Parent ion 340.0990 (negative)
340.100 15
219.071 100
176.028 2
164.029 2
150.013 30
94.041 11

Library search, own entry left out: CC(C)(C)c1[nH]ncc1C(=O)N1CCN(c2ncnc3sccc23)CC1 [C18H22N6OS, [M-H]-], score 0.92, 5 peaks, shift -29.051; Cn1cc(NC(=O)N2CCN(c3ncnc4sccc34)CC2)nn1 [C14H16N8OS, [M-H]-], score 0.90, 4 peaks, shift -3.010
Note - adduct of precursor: [M-H]-
Deduce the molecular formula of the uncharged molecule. C15H15N7OS
SMILES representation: O=C(Nc1ccncn1)N1CCN(c2ncnc3sccc23)CC1
Which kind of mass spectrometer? Bruker timsTOF Pro 2
Energy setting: stepped 20/40/60 eV
CCS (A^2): 185.1
